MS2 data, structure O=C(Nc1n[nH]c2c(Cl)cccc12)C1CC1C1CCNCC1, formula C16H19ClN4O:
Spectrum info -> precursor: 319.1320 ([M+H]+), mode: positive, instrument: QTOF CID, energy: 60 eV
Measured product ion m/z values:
30-100%: m/z 108.0813, 133.0640, 168.0329
5-30%: m/z 67.0550, 77.0389, 79.0549, 81.0704, 82.0655, 84.0447, 91.0550, 93.0696, 94.0656, 95.0857, 96.0805, 105.0451, 110.0970, 126.0109, 141.0216, 152.1071
Ion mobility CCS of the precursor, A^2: 179.3
